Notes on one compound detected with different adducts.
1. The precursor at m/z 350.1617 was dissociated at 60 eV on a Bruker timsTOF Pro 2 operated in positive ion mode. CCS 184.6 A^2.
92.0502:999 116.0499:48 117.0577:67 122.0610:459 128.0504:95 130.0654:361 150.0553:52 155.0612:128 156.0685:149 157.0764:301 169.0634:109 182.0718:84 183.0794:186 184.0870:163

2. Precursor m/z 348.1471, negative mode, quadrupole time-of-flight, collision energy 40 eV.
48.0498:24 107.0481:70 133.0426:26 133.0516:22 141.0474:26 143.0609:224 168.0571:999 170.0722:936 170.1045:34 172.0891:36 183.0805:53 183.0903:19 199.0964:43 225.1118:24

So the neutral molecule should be 349.1544 from 350.1617 as [M+H]+; 349.1544 from 348.1471 as [M-H]-.
Formula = C19H19N5O2
Fragments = from the [M+H]+ precursor, 184.0870 C11H10N3+; 157.0764 C10H9N2+; 156.0685 C10H8N2+; 122.0610 C7H8NO+; 92.0502 C6H6N+
Smiles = COc1cccnc1CC(=O)N1CCc2nc[nH]c2C1c1cccnc1
